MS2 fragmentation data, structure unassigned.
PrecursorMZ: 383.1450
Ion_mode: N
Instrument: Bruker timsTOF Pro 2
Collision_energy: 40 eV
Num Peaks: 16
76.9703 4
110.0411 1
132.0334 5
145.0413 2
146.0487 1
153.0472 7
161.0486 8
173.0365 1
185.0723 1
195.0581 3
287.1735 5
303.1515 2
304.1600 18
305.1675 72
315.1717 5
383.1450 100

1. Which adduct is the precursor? [M-H]-
2. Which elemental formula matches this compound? C18H25FN2O4S
3. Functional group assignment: amide; aniline nitrogen; sulfonamide; benzene ring; aryl fluoride
4. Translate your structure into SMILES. CS(=O)(=O)Nc1cc(C(=O)NCC2CCC3(CCCCC3)O2)ccc1F
